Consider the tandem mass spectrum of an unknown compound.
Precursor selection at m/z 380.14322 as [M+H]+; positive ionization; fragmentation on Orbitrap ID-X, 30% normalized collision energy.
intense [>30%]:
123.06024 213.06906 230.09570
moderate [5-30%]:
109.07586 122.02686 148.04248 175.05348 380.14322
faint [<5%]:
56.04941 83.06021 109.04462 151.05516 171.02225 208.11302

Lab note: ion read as [M+H]+, so M = 380.14322 - 1.0073 = 379.1359 Da.
Neutral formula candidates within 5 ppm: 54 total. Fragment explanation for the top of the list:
C18H22FN3O3S -1.7 ppm, 100%
C11H19F2N9O2S +2.4 ppm, 100%
C16H16F3N7O -2.4 ppm, 100%
Tie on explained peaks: C18H22FN3O3S vs C16H16F3N7O. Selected C18H22FN3O3S at -1.7 ppm, RDBE 9.
Product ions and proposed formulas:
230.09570 C9H16N3O2S+, loss of C9H7FO
213.06906 C9H13N2O2S+, loss of C9H10FNO
208.11302 C12H15FNO+, loss of C6H8N2O2S
175.05348 C6H11N2O2S+, loss of C12H12FNO
148.04248 C5H10NO2S+, loss of C13H13FN2O
123.06024 C8H8F+, loss of C10H15N3O3S
122.02686 C3H8NO2S+, loss of C15H15FN2O
109.07586 C6H9N2+, loss of C12H14FNO3S
56.04941 C3H6N+, loss of C15H17FN2O3S
All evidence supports C18H22FN3O3S with the connectivity c1c(C2CS(=O)(=O)CCCN2C(=O)CCc2ccccc2F)cnn1C.
